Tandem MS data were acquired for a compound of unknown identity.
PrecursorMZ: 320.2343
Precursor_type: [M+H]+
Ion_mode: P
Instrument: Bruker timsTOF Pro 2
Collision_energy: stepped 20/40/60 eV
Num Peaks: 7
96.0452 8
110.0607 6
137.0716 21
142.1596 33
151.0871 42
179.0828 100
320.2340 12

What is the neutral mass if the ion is [M+H]+? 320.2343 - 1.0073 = 319.2270 Da.
Only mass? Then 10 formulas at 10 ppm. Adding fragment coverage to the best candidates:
C11H29N9S +1.1 ppm, 63%
C18H29N3O2 +3.3 ppm, 96%
C13H30ClN7 +6.0 ppm, 26%
C11H26FN9O +8.1 ppm, 18%
C23H29N -9.3 ppm, 16%
In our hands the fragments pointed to C18H29N3O2: +3.3 ppm, RDBE 6.
Observed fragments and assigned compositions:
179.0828 C9H11N2O2+, loss of C9H19N
151.0871 C8H11N2O+, loss of C10H19NO
142.1596 C9H20N+, loss of C9H10N2O2
137.0716 C7H9N2O+, loss of C11H21NO
110.0607 C6H8NO+, loss of C12H22N2O
96.0452 C5H6NO+, loss of C13H24N2O
Substructure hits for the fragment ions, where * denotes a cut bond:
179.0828 *C(=O)CCc1c(C)nc(C)[nH]c1=O
151.0871 *CCc1c(C)nc(C)[nH]c1=O
142.1596 *N1CCCC(CCC)CC1
137.0716 *Cc1c(C)nc(C)[nH]c1=O
Result: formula C18H29N3O2, SMILES CCCC1CCCN(C(=O)CCc2c(C)nc(C)[nH]c2=O)CC1
